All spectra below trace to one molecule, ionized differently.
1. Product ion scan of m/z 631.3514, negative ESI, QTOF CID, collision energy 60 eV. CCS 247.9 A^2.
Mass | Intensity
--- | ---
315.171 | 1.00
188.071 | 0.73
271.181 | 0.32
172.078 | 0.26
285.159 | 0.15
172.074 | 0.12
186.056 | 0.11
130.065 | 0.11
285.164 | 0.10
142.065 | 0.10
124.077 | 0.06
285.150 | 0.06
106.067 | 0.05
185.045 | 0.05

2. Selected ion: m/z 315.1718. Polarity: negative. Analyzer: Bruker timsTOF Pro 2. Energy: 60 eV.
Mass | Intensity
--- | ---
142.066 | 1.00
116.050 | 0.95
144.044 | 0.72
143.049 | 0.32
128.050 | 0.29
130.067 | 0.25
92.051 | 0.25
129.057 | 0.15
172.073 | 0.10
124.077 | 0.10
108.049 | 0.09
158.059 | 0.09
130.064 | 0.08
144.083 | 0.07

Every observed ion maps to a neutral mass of 316.1793 from 631.3514 as [2M-H]-, 316.1791 from 315.1718 as [M-H]-.
formula: C18H24N2O3
fragments: from the [2M-H]- precursor, 315.171 C18H23N2O3-, 285.159 C17H21N2O2-, 271.181 C17H23N2O-, 188.071 C11H10NO2-, 172.078 C11H10NO-
smiles: CC1CCN(C(=O)CN2CC(CC(=O)O)c3ccccc32)CC1
